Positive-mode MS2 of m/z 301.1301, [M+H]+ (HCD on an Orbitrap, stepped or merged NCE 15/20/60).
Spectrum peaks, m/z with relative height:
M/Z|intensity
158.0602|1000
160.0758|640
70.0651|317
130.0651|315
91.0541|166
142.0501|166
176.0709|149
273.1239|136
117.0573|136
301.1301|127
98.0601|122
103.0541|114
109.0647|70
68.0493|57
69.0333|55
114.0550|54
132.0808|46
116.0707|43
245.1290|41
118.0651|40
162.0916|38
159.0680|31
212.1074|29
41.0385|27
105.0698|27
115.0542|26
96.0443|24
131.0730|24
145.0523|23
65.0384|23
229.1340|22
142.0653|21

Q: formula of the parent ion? C15H17N4O3+
Looking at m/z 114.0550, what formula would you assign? C5H8NO2+
So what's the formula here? C15H16N4O3
Which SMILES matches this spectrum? Cc1cccc(-n2cc(C(=O)N3CCC(C(=O)O)C3)nn2)c1
